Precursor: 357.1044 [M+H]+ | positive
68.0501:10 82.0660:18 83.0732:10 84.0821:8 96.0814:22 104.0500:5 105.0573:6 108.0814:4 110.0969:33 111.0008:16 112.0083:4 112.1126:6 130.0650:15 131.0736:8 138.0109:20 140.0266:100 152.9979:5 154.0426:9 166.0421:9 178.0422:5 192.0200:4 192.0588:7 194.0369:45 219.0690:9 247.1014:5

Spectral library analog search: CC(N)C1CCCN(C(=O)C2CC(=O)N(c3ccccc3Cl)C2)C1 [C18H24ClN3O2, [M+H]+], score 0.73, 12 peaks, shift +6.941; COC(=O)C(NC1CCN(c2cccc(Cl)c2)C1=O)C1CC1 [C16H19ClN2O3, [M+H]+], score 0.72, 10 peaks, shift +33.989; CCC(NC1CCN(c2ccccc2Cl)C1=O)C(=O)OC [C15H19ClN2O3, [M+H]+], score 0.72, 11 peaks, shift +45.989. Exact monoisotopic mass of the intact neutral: 356.0961. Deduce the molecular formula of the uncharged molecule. C16H21ClN2O3S. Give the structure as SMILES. C1(N2CCCC(S(C)(=O)=O)C2)CCN(c2cccc(Cl)c2)C1=O. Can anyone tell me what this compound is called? 1-(3-chlorophenyl)-3-(3-methanesulfonylpiperidin-1-yl)pyrrolidin-2-one. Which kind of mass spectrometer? Bruker timsTOF Pro 2. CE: 60 eV. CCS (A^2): 184.6.
